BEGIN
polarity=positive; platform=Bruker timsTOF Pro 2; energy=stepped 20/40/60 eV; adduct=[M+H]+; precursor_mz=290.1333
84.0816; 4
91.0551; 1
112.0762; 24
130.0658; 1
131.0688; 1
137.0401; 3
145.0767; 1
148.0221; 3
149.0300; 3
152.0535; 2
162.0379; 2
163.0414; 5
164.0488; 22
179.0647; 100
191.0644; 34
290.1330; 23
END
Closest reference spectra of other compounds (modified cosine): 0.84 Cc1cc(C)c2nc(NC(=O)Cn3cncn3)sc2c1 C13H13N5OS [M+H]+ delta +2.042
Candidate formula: C15H19N3OS
Notable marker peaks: 84.0816 = tetrahydropyridinium (piperidine type)
Output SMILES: C1CCC(CNc2nc3c(C)c(C)ccc3s2)C(=O)N1
